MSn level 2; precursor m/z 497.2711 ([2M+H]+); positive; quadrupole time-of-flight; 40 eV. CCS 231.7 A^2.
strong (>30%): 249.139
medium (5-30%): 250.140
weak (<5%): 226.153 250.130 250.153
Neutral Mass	248.1325
Formula	C14H17FN2O
